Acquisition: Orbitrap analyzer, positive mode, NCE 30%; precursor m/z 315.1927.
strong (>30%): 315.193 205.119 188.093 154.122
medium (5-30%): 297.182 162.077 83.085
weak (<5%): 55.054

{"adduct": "[M+H]+", "candidate_formulas": "C16H22N6O (-0.3 ppm), C12H27FN2O6 (+0.3 ppm), C18H25F3O (-1.0 ppm), C21H24F2 (+2.6 ppm), C15H26N2O5 (+4.0 ppm); 11 CHNOPSFCl formulas within 5 ppm", "formula": "C16H22N6O", "fragments": "205.119 C9H13N6+; 188.093 C9H10N5+; 154.122 C9H16NO+", "smiles": "O=C(NCCNc1ccc(-n2cccn2)nn1)C1CCCCC1"}
